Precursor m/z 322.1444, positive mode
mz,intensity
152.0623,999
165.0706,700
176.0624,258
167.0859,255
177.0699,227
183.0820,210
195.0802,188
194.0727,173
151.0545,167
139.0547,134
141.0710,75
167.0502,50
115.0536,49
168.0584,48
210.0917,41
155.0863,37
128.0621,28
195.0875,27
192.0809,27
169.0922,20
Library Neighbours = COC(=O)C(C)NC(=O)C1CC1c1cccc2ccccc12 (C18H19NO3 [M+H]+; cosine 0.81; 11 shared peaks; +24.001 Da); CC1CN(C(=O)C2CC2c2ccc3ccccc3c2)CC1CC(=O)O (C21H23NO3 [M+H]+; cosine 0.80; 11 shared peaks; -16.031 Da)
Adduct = [M+H-H2O]+
Formula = C20H21NO4
Fragments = 176.0624 C14H8+; 165.0706 C13H9+; 152.0623 C12H8+
Rdbe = 11
Smiles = CC(C)(CC(=O)Nc1cccc(-c2ccc3c(c2)CCO3)c1)C(=O)O
Instrument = Bruker timsTOF Pro 2
Collision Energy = 60 eV
Ccs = 186.6
